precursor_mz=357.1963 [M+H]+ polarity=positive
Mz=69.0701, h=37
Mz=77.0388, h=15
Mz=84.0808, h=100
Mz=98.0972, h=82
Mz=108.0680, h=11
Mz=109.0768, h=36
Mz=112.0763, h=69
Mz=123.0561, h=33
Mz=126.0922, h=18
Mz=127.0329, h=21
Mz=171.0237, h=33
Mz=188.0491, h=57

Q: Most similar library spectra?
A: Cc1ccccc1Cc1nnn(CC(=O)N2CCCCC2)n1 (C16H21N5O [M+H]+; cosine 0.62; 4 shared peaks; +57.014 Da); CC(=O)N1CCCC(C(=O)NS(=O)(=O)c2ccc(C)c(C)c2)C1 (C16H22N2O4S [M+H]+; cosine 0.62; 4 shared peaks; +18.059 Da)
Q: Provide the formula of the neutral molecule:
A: C16H28N4O3S
Q: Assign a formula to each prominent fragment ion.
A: 188.0491 C6H10N3O2S+; 127.0329 C5H7N2S+; 126.0922 C7H12NO+; 112.0763 C6H10NO+; 109.0768 C6H9N2+; 98.0972 C6H12N+; 84.0808 C5H10N+; 69.0701 C5H9+
Q: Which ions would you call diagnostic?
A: 84.0808 = tetrahydropyridinium (piperidine type)
Q: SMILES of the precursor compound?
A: c1(C)nn(CC(=O)N2CCCCC2)c(C)c1S(=O)(=O)NC(C)(C)C
Q: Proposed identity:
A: N-tert-butyl-3,5-dimethyl-1-[2-oxo-2-(piperidin-1-yl)ethyl]-1H-pyrazole-4-sulfonamide
Q: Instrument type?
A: Bruker timsTOF Pro 2
Q: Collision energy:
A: 60 eV
Q: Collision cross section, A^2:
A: 190.3
